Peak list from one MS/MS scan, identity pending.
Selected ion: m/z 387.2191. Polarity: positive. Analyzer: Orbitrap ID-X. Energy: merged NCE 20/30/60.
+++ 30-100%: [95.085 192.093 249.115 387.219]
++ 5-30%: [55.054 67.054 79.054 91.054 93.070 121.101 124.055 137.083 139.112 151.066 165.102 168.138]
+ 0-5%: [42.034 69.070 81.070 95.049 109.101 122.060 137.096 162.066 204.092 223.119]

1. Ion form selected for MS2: [M+H]+
2. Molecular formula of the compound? C21H27FN4O2
3. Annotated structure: Cc1cc(NC(=O)CNC2CCCC23CCOCC3)n(-c2ccc(F)cc2)n1
